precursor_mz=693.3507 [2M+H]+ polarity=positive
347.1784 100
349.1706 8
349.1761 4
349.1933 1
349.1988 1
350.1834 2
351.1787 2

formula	C19H26N2O2S
instrument	Bruker timsTOF Pro 2
collision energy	20 eV
ccs	269.8
